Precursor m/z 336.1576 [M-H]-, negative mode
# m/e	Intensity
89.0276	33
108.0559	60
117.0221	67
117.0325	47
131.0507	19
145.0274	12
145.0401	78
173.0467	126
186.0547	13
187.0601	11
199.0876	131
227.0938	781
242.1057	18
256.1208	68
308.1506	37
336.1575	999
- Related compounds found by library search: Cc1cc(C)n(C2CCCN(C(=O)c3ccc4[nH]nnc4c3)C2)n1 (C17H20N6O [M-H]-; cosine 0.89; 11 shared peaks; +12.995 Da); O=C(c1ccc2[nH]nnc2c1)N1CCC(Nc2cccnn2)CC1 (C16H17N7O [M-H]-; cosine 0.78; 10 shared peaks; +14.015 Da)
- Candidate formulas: C17H19N7O (-0.7 ppm), C15H28ClNO5 (-2.1 ppm), C16H23N3O5 (+3.3 ppm), C13H27N3O5S (-6.7 ppm), C17H24FN3OS (+7.3 ppm); 35 CHNOPSFCl formulas within 10 ppm
- What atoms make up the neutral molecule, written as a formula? C17H19N7O
- Product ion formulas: 256.1208 C13H14N5O-; 227.0938 C12H11N4O-; 173.0467 C8H5N4O-; 108.0559 C5H6N3-
- What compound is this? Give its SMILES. CN(c1cccnn1)C1CCN(C(=O)c2ccc3[nH]nnc3c2)CC1
- Name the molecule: N-[1-(1H-1,2,3-benzotriazole-5-carbonyl)piperidin-4-yl]-N-methylpyridazin-3-amine
- MS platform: Bruker timsTOF Pro 2
- Energy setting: 40 eV
- CCS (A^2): 192.9
